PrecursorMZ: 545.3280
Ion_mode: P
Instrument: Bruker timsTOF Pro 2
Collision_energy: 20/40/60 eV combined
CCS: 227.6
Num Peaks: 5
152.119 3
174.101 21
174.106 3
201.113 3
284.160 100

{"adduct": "[2M+Na]+", "neutral_mass": "261.1702", "formula": "C12H19N7", "fragments": "284.160 C12H19N7Na+; 174.101 C8H13N3Na+", "groups": "secondary amine; pyrazole", "smiles": "Cc1cnn(CC(C)NCc2nnnn2C2CC2)c1"}
